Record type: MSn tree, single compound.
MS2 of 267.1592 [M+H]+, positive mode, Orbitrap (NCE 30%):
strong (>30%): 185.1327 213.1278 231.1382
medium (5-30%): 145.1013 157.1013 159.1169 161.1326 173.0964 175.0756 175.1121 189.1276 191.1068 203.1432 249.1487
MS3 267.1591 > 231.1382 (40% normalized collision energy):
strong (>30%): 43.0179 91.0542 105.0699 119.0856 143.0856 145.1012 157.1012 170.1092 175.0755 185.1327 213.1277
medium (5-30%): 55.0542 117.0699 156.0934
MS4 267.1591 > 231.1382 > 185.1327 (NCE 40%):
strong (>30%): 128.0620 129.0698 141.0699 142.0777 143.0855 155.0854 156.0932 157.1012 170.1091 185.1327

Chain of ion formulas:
C15H23O4+ -(H4O2)-> C15H19O2+ -(CH2O2)-> C14H17+
{"formula": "C15H22O4", "name": "Zedoalactone c", "smiles": "CC1=C2CC3C(CCC3(C)O)C(C)(O)CC2OC1=O", "main_family": "Zingiberaceae"}
